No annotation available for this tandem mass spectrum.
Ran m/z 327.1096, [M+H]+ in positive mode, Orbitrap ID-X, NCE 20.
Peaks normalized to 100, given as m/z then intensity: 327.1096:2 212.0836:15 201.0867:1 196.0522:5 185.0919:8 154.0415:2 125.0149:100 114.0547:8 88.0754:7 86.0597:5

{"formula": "C15H19ClN2O4", "smiles": "O=C(O)CCN(Cc1ccc(Cl)cc1)C(=O)N1CCOCC1"}
